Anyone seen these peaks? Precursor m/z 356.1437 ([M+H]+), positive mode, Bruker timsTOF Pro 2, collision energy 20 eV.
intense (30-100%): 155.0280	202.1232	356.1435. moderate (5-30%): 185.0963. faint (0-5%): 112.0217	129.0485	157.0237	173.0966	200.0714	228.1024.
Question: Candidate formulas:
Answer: C18H26ClNO2S (-2.4 ppm), C19H21N3O2S (+2.7 ppm), C21H22ClNO2 (+7.1 ppm); 72 CHNOPSFCl formulas within 10 ppm
Question: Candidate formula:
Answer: C19H21N3O2S
Question: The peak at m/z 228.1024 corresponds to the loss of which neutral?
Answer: C5H8N2S
Question: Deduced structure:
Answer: O=C(NCCc1cscn1)N1CCC2(C=Cc3ccccc3O2)CC1
